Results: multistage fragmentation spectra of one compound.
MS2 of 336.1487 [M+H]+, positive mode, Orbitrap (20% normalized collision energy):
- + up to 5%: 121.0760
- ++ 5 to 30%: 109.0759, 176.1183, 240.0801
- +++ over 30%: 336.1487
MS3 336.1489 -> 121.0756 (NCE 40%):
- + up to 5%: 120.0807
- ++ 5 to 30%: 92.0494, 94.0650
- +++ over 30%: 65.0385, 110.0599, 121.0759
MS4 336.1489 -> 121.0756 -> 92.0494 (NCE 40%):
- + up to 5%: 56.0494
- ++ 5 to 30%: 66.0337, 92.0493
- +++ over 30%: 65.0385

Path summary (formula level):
C15H22N5O2S+ -(C8H13N3O2S)-> C7H9N2+ -(CH3N)-> C6H6N+
FORMULA: C15H21N5O2S
SMILES: Cc1ccnc(N2CCN(S(=O)(=O)c3c(C)cnn3C)CC2)c1
